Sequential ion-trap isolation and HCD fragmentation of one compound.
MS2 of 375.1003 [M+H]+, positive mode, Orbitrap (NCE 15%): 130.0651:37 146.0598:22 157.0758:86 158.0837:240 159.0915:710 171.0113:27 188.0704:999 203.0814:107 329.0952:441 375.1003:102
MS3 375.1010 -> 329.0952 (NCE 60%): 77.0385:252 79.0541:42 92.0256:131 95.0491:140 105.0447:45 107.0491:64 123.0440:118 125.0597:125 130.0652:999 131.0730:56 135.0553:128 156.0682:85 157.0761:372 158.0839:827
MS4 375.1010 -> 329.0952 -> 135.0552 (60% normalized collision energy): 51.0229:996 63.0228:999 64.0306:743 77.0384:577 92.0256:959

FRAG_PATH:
C18H19N2O5S+ -(CH2O2)-> C17H17N2O3S+
Give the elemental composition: C18H18N2O5S
Structure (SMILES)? COc1ccc(S(=O)(=O)NC(Cc2c[nH]c3ccccc23)C(=O)O)cc1
